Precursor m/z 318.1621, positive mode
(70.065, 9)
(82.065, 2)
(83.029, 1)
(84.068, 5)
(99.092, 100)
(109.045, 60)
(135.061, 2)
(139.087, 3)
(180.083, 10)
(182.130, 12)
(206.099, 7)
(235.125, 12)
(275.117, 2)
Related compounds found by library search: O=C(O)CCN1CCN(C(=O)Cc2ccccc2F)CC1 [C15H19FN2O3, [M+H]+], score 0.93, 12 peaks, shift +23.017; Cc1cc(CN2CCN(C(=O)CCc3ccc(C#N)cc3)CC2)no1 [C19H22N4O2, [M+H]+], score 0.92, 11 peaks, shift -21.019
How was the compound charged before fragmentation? [M+H]+
What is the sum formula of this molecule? C17H20FN3O2
What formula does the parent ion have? C17H21FN3O2+
Label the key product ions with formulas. 235.125 C13H16FN2O+, 180.083 C10H11FNO+, 109.045 C7H6F+, 99.092 C5H11N2+, 70.065 C4H8N+
Indicative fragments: 109.045 = fluorobenzyl
Which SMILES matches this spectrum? Cc1cc(CN2CCN(C(=O)Cc3ccc(F)cc3)CC2)no1
Instrument: Bruker timsTOF Pro 2
CE: 40 eV
CCS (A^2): 176.2
